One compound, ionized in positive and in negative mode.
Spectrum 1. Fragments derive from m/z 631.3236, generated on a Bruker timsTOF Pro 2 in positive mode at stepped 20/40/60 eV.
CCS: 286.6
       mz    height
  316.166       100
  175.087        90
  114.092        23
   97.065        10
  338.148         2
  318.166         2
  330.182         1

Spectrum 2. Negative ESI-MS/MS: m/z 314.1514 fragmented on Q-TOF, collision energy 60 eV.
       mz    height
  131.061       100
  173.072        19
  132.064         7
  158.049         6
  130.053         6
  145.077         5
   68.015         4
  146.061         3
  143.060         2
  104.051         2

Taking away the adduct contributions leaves 315.1582 from 631.3236 as [2M+H]+, 315.1587 from 314.1514 as [M-H]-.
Question: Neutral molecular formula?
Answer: C17H21N3O3
Question: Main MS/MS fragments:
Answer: from the [2M+H]+ precursor, 316.166 C17H22N3O3+, 175.087 C10H11N2O+, 114.092 C6H12NO+, 97.065 C6H9O+
Question: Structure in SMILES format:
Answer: Cc1ccc(NC(=O)C(N)C2CCOCC2)cc1-c1ncco1
